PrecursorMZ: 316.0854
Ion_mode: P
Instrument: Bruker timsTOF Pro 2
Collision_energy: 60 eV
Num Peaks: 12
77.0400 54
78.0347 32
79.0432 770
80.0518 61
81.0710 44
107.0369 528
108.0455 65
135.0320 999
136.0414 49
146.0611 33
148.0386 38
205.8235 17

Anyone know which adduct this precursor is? [M+H]+. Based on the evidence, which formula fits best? C13H17NO6S. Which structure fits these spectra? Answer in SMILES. c1cc(NS(=O)(=O)CC2CCCCO2)c(O)c(C(=O)O)c1.
